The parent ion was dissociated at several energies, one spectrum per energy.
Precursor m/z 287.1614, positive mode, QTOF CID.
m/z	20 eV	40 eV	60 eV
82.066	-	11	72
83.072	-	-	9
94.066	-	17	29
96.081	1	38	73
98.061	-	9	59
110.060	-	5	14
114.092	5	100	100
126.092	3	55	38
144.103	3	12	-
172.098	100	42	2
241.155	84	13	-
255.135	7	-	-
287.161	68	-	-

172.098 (C8H14NO3+) dominates at low energy and 114.092 (C6H12NO+) at high energy.
Question: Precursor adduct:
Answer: [M+H]+
Question: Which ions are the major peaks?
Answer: 241.155 C12H21N2O3+; 172.098 C8H14NO3+; 144.103 C7H14NO2+; 126.092 C7H12NO+; 114.092 C6H12NO+; 110.060 C6H8NO+; 98.061 C5H8NO+; 96.081 C6H10N+
Question: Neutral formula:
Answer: C13H22N2O5
Question: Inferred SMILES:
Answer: COCC1(C(=O)O)CCCN1CC(=O)N1CCOCC1
Question: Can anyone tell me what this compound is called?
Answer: 2-(methoxymethyl)-1-[2-(morpholin-4-yl)-2-oxoethyl]pyrrolidine-2-carboxylic acid
